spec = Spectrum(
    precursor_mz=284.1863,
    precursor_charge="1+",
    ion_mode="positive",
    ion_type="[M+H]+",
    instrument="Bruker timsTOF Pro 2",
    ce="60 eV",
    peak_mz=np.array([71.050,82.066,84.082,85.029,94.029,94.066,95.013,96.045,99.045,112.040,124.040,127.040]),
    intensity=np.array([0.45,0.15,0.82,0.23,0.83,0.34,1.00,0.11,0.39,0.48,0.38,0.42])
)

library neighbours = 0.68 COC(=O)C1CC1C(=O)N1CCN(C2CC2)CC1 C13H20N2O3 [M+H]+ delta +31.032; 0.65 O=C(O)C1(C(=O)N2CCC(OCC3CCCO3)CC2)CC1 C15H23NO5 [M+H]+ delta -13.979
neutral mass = 283.1784
candidate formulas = C15H25NO4 (+2.3 ppm), C9H26N5O3P (+6.0 ppm), C13H22FN5O (-6.4 ppm), C8H22FN7O3 (+7.8 ppm), C15H26ClN3 (-8.8 ppm); 11 CHNOPSFCl formulas within 10 ppm
formula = C15H25NO4
fragments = 112.040 C5H6NO2+, 95.013 C5H3O2+, 94.029 C5H4NO+, 84.082 C5H10N+, 71.050 C4H7O+
smiles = O(CC(C)C)C1CCN(C(=O)C2CC2C(=O)OC)CC1
